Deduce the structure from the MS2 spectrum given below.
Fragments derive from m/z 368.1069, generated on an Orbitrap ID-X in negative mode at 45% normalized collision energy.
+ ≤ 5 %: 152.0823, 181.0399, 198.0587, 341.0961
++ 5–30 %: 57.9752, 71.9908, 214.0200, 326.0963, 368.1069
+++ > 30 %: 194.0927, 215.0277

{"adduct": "[M-H]-", "formula": "C19H19N3O3S", "smiles": "CC(=O)N1CCC(C(=O)Nc2nc(-c3cc4ccccc4o3)cs2)CC1"}
